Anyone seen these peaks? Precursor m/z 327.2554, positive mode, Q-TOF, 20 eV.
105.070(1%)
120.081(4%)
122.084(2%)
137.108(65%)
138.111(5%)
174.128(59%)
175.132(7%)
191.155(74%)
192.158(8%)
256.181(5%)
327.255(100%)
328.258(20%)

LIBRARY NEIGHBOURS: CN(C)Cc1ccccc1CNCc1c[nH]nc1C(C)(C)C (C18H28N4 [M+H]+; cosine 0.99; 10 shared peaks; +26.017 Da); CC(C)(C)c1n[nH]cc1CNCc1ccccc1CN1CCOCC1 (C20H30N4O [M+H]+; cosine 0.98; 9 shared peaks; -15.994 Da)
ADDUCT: [M+H]+
FORMULA: C20H30N4
FRAGMENTS: 256.181 C16H22N3+; 191.155 C12H19N2+; 174.128 C12H16N+; 137.108 C8H13N2+; 120.081 C8H10N+
RDBE: 8
SMILES: CC(C)(C)c1n[nH]cc1CNCc1ccccc1CN1CCCC1
